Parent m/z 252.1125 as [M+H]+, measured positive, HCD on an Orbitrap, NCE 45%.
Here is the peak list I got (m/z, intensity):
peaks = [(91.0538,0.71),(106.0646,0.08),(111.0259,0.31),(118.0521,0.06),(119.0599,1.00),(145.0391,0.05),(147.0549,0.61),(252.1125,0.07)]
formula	C15H13N3O
smiles	O=C(NCc1ccccc1)c1c[nH]c2ncccc12
